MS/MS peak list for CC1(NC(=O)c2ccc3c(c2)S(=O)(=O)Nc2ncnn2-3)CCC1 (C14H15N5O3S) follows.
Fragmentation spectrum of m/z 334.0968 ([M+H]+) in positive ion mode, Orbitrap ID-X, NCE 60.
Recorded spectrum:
[41.038:259]
[69.069:597]
[105.044:184]
[110.006:153]
[130.040:999]
[132.055:340]
[147.066:231]
[157.050:201]
[158.058:116]
[165.996:101]
[175.061:277]
[249.008:724]
